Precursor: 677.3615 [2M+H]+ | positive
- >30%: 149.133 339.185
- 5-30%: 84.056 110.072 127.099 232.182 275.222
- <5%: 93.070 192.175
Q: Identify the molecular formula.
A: C16H26N4O2S
Q: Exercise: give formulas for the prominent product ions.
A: 149.133 C11H17+, 127.099 C5H11N4+, 110.072 C5H8N3+, 84.056 C3H6N3+
Q: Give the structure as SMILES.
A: CC(NS(=O)(=O)CC12CC3CC(CC(C3)C1)C2)c1nncn1C
Q: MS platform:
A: Bruker timsTOF Pro 2
Q: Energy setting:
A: 60 eV
Q: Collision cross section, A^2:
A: 257.6
